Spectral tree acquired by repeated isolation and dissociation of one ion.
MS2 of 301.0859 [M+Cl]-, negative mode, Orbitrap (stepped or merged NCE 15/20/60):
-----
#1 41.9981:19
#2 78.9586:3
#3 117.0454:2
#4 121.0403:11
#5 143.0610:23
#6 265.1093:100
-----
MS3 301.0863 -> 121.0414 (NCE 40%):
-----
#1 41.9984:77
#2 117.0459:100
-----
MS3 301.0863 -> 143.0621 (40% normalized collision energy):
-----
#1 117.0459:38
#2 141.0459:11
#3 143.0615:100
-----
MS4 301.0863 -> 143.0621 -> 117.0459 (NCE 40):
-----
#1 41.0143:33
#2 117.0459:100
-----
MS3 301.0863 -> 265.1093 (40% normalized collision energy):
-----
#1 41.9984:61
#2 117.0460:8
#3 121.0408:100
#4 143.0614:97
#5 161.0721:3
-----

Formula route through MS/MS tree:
C15H14ClN4O- -(C9H9ClN2)-> C6H5N2O-
C15H14ClN4O- -(C6H7ClN2O)-> C9H7N2- -(C2H2)-> C7H5N2-
C15H14ClN4O- -(ClH)-> C15H13N4O-
What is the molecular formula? C15H14N4O
Tentative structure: O=C(NC(C)c1nc2ccccc2[nH]1)c1cccnc1
